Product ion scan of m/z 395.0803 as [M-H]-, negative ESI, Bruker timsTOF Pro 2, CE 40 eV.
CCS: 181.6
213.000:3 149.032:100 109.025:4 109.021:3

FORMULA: C17H15F3N4O2S
PRECURSOR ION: C17H14F3N4O2S-
SMILES: Cn1cc(S(=O)(=O)N2CC=C(c3ccc(C#N)cc3)CC2)c(C(F)(F)F)n1
